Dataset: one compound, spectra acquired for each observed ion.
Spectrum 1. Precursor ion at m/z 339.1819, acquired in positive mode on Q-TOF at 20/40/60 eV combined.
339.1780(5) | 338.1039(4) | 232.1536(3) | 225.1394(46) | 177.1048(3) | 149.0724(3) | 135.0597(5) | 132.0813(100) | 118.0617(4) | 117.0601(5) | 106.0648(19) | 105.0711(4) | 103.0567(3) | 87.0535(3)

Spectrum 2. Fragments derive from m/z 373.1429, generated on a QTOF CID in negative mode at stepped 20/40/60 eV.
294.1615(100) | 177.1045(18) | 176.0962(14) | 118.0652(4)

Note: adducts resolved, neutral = 338.1746 from 339.1819 as [M+H]+; 338.1735 from 373.1429 as [M+Cl]-.
1. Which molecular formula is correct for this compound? C19H22N4O2
2. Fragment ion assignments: from the [M+Cl]- precursor, 294.1615 C18H20N3O-; 118.0652 C8H8N-
3. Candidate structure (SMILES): CC(NC(N)=O)C(=O)Nc1ccc(CN2CCc3ccccc32)cc1
4. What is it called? 2-(carbamoylamino)-N-{4-[(2,3-dihydro-1H-indol-1-yl)methyl]phenyl}propanamide
